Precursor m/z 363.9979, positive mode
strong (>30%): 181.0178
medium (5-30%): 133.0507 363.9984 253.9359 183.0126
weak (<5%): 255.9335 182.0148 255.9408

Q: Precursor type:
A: [M+Na]+
Q: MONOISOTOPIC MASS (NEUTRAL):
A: 341.0085
Q: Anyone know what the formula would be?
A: C14H16BrNO2S
Q: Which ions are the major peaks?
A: 181.0178 C6H8NNaO2S+; 133.0507 C6H8NNaO+
Q: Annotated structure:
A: Cc1cc(Br)ccc1CS(=O)Cc1nc(C)c(C)o1
Q: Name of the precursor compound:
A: 2-{[(4-bromo-2-methylphenyl)methanesulfinyl]methyl}-4,5-dimethyl-1,3-oxazole
Q: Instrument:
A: Bruker timsTOF Pro 2
Q: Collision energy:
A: stepped 20/40/60 eV
Q: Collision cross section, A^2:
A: 174.6
